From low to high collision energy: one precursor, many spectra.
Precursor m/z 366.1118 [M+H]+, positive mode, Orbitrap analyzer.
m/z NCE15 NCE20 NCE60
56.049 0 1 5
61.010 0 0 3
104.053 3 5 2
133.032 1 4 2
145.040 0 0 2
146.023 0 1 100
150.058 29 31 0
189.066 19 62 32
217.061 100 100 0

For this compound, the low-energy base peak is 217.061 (C11H9N2O3+) and the high-energy base peak is 146.023 (C8H4NO2+).
- From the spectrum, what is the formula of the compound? C16H19N3O5S
- Structural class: Organic acids and derivatives / Carboxylic acids and derivatives
- Assigned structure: CSCCC(NC(=O)C(C)n1c(=O)[nH]c2ccccc2c1=O)C(=O)O
- Compound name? EiM07-17664
